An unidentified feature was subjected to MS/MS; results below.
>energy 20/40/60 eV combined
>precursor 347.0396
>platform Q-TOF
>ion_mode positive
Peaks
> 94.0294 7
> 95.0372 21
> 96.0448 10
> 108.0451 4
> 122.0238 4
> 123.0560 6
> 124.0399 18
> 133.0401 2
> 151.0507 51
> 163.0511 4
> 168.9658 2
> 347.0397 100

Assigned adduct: [M+H]+. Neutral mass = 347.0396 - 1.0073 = 346.0323 Da.
Elemental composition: C16H15BrN2O2, +1.8 ppm, RDBE 10.
Explained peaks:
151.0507 C7H7N2O2+, loss of C9H9Br
124.0399 C6H6NO2+, loss of C10H10BrN
123.0560 C6H7N2O+, loss of C10H9BrO
108.0451 C6H6NO+, loss of C10H10BrNO
96.0448 C5H6NO+, loss of C11H10BrNO
95.0372 C5H5NO+, loss of C11H11BrNO
94.0294 C5H4NO+, loss of C11H12BrNO
Solution: 5-{3-[(4-bromophenyl)methyl]azetidine-1-carbonyl}pyridin-3-ol (C16H15BrN2O2), SMILES O=C(c1cncc(O)c1)N1CC(Cc2ccc(Br)cc2)C1.
